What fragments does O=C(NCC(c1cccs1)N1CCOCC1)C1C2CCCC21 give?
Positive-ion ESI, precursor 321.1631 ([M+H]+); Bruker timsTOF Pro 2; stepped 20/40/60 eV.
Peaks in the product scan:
**s (above 30% of base peak)** 109.065 [C7H9O+] 234.095 [C13H16NOS+] 81.070 [C6H9+]
**m (5-30%)** 79.054 [C6H7+] 126.038 [C6H8NS+] 321.163 [C17H25N2O2S+] 236.092
**w (below 5%)** 77.039 [C6H5+]
CCS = 177.2
